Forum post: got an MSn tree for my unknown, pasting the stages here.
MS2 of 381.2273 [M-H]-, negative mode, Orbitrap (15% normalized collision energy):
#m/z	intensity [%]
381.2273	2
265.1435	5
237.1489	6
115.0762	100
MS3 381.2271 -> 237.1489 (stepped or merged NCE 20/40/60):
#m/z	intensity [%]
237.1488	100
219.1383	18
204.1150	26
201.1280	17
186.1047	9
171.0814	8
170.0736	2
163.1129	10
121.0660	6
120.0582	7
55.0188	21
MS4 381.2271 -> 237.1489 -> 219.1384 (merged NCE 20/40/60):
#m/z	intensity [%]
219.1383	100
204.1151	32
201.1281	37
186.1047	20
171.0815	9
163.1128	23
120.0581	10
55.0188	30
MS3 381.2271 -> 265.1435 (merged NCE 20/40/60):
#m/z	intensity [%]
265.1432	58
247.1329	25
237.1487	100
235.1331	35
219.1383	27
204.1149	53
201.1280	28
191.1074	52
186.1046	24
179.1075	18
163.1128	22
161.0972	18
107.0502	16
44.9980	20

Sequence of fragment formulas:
C21H33O6- -(C7H12O3)-> C14H21O3- -(H2O)-> C14H19O2-
C21H33O6- -(C6H12O2)-> C15H21O4-
- What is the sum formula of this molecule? C21H34O6
- Chemical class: Organoheterocyclic compounds > Naphthofurans
- Output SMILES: CCCCCC(=O)OC1C=C2COC(O)C2(O)C2(C)C(O)CCC(C)(C)C12
- Record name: (1,9,9b-trihydroxy-6,6,9a-trimethyl-3,5,5a,7,8,9-hexahydro-1H-benzo[e][2]benzofuran-5-yl) hexanoate
